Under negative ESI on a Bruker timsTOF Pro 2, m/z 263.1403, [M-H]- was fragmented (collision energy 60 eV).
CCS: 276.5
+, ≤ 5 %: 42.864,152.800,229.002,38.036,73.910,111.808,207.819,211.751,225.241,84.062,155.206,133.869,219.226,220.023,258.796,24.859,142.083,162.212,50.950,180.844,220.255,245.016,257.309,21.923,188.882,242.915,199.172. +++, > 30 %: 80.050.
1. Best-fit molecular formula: C14H20N2O3
2. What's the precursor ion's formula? C14H19N2O3-
3. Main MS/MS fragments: 80.050 C5H6N-
4. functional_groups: carboxylic acid, amide, pyridine
5. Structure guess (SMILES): Cc1cccc(C(=O)NC(CC(C)(C)C)C(=O)O)n1
